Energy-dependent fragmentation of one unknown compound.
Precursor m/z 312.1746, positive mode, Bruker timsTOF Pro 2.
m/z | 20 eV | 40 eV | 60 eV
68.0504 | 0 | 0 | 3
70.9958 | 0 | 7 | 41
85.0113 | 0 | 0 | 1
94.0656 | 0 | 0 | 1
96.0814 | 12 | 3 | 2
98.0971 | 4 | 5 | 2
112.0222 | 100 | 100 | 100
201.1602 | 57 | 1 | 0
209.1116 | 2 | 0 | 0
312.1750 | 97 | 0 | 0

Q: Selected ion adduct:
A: [M+H]+
Q: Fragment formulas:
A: 201.1602 C10H21N2O2+, 112.0222 C5H6NS+, 96.0814 C6H10N+
Q: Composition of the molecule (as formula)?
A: C15H25N3O2S
Q: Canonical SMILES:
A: CCOCC(=O)NC1CCN(Cc2cnc(C)s2)CC1C
